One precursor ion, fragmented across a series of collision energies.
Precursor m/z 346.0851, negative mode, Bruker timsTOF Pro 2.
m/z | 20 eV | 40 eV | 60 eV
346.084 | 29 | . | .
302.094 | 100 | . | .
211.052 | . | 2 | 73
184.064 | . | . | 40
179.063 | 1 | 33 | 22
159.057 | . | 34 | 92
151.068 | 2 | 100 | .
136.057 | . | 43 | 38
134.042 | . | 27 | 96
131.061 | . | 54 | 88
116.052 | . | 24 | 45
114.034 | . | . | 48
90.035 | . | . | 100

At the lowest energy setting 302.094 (C15H13FN3O3-) is the base peak; at the highest, 90.035 (C6H4N-) is.
adduct	[M-H]-
fragments	302.094 C15H13FN3O3-; 179.063 C9H8FN2O-; 159.057 C9H7N2O-; 151.068 C8H8FN2-; 136.057 C8H7FN-; 134.042 C8H5FN-; 131.061 C8H7N2-; 114.034 C8H4N-
formula	C16H14FN3O5
smiles	O=C(O)c1ccc(CNC(=O)c2cc(N3CCNC3=O)ccc2F)o1
